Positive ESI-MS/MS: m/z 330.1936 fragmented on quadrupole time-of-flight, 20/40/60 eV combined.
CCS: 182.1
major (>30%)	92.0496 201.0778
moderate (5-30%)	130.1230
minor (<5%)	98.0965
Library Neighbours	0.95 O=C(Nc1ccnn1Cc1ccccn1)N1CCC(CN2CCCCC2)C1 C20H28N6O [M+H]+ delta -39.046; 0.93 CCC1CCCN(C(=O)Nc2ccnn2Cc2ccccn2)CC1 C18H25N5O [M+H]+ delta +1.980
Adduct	[M+H]+
Neutral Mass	329.1852
Formula	C17H23N5O2
Groups	methoxy; urea; pyridine; piperidine; pyrazole
Smiles	COCC1CCN(C(=O)Nc2ccnn2Cc2ccccn2)CC1
